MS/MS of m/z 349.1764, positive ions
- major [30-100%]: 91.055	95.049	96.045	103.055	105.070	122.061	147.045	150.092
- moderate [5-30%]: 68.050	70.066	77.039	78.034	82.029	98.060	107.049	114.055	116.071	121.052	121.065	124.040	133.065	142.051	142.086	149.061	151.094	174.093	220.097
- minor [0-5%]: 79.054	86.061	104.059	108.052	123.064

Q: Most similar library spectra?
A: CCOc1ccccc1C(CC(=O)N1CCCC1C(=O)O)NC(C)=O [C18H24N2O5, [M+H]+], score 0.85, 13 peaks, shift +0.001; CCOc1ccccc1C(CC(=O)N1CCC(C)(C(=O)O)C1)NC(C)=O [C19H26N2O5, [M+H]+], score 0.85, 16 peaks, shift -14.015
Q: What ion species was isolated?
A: [M+H]+
Q: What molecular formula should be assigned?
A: C18H24N2O5
Q: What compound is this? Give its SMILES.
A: CCOc1ccccc1C(CC(=O)N1CCC(C(=O)O)C1)NC(C)=O
Q: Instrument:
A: Bruker timsTOF Pro 2
Q: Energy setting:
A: 60 eV
Q: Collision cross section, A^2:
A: 183.9
